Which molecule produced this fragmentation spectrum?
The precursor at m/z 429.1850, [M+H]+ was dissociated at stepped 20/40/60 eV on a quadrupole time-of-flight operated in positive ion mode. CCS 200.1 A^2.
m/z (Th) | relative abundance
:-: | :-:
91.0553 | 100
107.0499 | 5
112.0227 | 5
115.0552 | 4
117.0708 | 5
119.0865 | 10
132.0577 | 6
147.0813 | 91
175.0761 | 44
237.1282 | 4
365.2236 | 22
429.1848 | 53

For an [M+H]+ ion, the uncharged species has mass 429.1850 - 1.0073 = 428.1777 Da.
Taking C23H28N2O4S from the 167 candidates at 10 ppm (+1.7 ppm error, RDBE 11).
Working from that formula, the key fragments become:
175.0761 C11H11O2+, loss of C12H18N2O2S
147.0813 C10H11O+, loss of C13H18N2O3S
132.0577 C9H8O+, loss of C14H21N2O3S
119.0865 C9H11+, loss of C14H18N2O4S
117.0708 C9H9+, loss of C14H20N2O4S
115.0552 C9H7+, loss of C14H22N2O4S
112.0227 C5H6NS+, loss of C18H23NO4
107.0499 C7H7O+, loss of C16H22N2O3S
91.0553 C7H7+, loss of C16H22N2O4S; benzyl/tropylium
Formula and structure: C23H28N2O4S; COc1ccccc1C1(C(=O)NC2CCN(S(=O)(=O)Cc3ccccc3)CC2)CC1
